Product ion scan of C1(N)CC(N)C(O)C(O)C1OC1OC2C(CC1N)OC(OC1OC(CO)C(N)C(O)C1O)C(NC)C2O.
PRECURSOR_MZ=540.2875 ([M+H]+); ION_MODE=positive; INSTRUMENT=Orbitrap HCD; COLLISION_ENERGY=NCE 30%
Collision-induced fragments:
> 96.044=0.05 = C5H6NO+
> 162.076=0.09 = C6H12NO4+
> 163.108=0.16 = C6H15N2O3+
> 180.087=0.10 = C6H14NO5+
> 181.097=0.07 = C9H13N2O2+
> 199.108=0.27 = C9H15N2O3+
> 217.118=1.00 = C9H17N2O4+
> 271.129=0.08 = C12H19N2O5+
